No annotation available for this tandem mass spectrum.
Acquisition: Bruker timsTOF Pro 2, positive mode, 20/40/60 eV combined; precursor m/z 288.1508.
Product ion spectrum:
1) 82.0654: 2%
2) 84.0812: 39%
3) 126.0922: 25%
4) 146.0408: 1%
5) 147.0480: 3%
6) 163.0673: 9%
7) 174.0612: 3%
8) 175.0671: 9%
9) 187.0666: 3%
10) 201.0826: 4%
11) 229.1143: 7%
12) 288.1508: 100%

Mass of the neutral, [M+H]+ basis: 288.1508 - 1.0073 = 287.1435 Da
formula_candidates=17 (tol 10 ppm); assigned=C16H18FN3O; error=+0.5 ppm; rdbe=9
How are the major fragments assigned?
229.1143 C14H14FN2+, loss of C2H5NO
175.0671 C10H8FN2+, loss of C6H11NO
163.0673 C9H8FN2+, loss of C7H11NO
126.0922 C7H12NO+, loss of C9H7FN2
84.0812 C5H10N+, loss of C11H9FN2O; tetrahydropyridinium (piperidine type)
Answer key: N-[1-(7-fluoroquinolin-4-yl)piperidin-3-yl]acetamide (C16H18FN3O); SMILES CC(=O)NC1CCCN(c2ccnc3cc(F)ccc23)C1
